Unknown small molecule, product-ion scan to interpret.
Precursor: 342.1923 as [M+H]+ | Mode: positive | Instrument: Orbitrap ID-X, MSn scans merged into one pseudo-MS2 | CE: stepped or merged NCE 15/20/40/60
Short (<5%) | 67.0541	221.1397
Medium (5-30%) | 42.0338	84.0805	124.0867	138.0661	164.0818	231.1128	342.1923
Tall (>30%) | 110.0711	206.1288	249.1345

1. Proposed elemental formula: C18H23N5O2
2. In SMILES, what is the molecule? CN(C(=O)C1CCCN(C(=O)Nc2ccccc2)C1)c1cnn(C)c1
